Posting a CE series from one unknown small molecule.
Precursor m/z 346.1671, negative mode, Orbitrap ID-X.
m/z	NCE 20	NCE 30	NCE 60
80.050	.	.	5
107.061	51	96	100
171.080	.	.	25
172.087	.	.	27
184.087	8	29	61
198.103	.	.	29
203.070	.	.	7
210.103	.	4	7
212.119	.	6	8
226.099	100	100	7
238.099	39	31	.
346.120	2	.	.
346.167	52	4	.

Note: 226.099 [C13H12N3O-] is the top peak at low CE, replaced by 107.061 [C6H7N2-] once the energy is high.
- Note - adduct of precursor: [M-H]-
- Peak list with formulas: 238.099 C14H12N3O-, 226.099 C13H12N3O-, 198.103 C12H12N3-, 184.087 C11H10N3-, 172.087 C10H10N3-, 171.080 C10H9N3-, 107.061 C6H7N2-
- What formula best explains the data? C20H21N5O
- Connectivity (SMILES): Cc1cccc(-c2nnc3n2CC(C(=O)Nc2cc(C)ccn2)CC3)c1
